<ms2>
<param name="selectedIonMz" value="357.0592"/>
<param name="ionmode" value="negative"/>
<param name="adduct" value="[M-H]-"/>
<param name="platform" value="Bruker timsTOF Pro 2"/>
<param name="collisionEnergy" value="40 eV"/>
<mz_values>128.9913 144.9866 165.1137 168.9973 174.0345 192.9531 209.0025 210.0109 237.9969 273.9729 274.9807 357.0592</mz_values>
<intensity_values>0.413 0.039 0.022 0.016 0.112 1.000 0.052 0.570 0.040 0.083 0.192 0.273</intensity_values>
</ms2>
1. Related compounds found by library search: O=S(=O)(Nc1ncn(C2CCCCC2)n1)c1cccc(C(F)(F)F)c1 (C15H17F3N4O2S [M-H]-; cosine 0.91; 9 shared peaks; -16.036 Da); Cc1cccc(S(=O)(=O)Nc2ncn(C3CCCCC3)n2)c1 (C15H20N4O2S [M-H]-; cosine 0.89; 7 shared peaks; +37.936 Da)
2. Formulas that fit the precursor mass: C14H16ClFN4O2S (-0.5 ppm), C7H19Cl2F2N6O2P (+3.5 ppm), C22H11FO4 (+6.5 ppm), C13H21F2O3PS2 (+7.5 ppm); 145 CHNOPSFCl formulas within 10 ppm
3. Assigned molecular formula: C14H16ClFN4O2S
4. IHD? 8
5. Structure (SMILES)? O=S(=O)(Nc1ncn(C2CCCCC2)n1)c1cc(F)cc(Cl)c1
